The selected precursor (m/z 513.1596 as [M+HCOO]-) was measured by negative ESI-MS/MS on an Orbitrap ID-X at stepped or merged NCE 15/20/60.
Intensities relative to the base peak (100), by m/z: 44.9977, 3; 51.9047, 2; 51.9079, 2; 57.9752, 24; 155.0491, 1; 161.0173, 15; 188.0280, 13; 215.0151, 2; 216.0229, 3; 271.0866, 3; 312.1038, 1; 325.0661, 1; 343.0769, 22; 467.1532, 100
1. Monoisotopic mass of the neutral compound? 468.1620
2. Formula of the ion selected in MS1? C28H25N4O4S-
3. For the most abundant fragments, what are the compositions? 467.1532 C27H23N4O2S-; 188.0280 C9H6N3S-; 161.0173 C8H5N2S-
4. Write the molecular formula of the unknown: C27H24N4O2S
5. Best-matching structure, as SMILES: O=C(Nc1ccccc1-c1cn2c(CN3CCC(O)C3)csc2n1)c1ccc2ccccc2c1
